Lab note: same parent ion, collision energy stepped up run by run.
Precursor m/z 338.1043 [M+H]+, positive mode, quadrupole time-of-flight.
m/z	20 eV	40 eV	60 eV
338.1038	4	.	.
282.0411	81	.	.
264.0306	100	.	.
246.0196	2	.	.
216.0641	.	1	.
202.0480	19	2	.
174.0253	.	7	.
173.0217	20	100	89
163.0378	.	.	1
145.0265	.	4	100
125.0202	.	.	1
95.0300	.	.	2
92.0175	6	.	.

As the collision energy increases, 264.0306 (C10H9F3NO2S+) gives way to 145.0265 (C7H4F3+) as the dominant ion.
Question: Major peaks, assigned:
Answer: 282.0411 C10H11F3NO3S+, 264.0306 C10H9F3NO2S+, 202.0480 C9H7F3NO+, 173.0217 C8H4F3O+, 145.0265 C7H4F3+
Question: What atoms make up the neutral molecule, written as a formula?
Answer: C14H18F3NO3S
Question: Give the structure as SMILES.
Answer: CC(C)(C)S(=O)(=O)CCNC(=O)c1cccc(C(F)(F)F)c1
Question: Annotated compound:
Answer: N-[2-(2-methylpropane-2-sulfonyl)ethyl]-3-(trifluoromethyl)benzamide
